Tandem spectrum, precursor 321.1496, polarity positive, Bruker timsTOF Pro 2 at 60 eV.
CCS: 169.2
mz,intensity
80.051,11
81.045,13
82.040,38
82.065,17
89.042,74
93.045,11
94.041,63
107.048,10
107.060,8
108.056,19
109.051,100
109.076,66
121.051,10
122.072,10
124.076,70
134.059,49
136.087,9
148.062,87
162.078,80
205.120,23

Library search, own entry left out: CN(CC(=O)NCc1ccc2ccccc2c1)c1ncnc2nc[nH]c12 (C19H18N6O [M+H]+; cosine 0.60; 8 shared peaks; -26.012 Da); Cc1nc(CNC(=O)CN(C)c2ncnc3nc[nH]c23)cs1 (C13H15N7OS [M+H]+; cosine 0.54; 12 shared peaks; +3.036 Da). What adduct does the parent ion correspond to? [M+H]+. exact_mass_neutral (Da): 320.1419. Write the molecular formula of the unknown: C14H20N6OS. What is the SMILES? CCC(SC)C(=O)N1CCN(c2cncc3ncnn23)CC1.
